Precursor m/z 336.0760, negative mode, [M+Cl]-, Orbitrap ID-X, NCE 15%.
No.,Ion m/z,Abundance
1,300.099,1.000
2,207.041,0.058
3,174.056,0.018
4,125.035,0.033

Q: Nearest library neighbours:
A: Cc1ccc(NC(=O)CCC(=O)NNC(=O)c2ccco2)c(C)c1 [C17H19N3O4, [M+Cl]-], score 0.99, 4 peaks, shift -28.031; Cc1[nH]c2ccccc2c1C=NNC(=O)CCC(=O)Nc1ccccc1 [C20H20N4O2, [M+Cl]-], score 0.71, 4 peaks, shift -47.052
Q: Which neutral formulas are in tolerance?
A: C15H15N3O4 (+1.1 ppm), C13H17F2N3OS (+1.9 ppm), C12H16FN3O5 (-2.7 ppm), C13H20NO5P (-4.4 ppm), C14H20ClNO4 (-4.9 ppm); 19 CHNOPSFCl formulas within 5 ppm
Q: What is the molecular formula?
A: C15H15N3O4
Q: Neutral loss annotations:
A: ClH (hydrogen chloride) to 300.099
Q: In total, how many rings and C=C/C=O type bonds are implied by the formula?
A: 10
Q: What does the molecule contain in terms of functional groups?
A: amide, benzene ring, furan
Q: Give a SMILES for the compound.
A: O=C(CCC(=O)Nc1ccccc1)NNC(=O)c1ccco1
Q: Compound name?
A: 4-[2-(2-furoyl)hydrazino]-4-oxo-N-phenylbutanamide
